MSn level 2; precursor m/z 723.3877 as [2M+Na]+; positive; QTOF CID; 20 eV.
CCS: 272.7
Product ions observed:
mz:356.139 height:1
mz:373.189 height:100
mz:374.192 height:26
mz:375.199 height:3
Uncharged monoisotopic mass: 350.1994
Anyone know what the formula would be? C22H26N2O2
